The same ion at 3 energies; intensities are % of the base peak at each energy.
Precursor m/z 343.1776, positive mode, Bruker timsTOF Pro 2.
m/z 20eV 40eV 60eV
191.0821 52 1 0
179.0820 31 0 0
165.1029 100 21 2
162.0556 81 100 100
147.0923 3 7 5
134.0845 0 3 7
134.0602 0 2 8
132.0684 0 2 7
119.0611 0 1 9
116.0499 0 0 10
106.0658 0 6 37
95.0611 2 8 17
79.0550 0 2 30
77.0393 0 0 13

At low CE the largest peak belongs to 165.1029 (C9H13N2O+); by high CE, 162.0556 (C9H8NO2+) is largest.
Adduct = [M+H]+
Fragments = 191.0821 C10H11N2O2+; 179.0820 C9H11N2O2+; 165.1029 C9H13N2O+; 162.0556 C9H8NO2+; 106.0658 C7H8N+; 95.0611 C5H7N2+
Formula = C18H22N4O3
Name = rac-6-cyclopropyl-2-hydroxy-N-{[(2R,3S)-2-(1-methyl-1H-pyrazol-4-yl)oxolan-3-yl]methyl}pyridine-3-carboxamide
Smiles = Cn1cc(C2OCCC2CNC(=O)c2ccc(C3CC3)nc2O)cn1
